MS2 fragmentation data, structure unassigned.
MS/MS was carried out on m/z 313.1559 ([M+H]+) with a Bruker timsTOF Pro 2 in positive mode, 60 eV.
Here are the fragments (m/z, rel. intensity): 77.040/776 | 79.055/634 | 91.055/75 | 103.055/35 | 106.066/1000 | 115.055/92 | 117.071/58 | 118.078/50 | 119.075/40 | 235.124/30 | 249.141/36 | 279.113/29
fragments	106.066 C7H8N+; 79.055 C6H7+; 77.040 C6H5+
diagnostic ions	77.040 = phenyl
formula	C18H20N2O3
name	2-[4-(4,6-dimethylpyridine-2-amido)phenyl]-2-methylpropanoic acid
smiles	Cc1cc(C)nc(C(=O)Nc2ccc(C(C)(C)C(=O)O)cc2)c1
